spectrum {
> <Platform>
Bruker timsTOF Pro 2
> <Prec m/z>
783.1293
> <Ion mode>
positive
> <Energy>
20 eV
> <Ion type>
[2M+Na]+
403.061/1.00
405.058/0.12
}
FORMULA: C16H17ClN4O3S
RDBE: 10
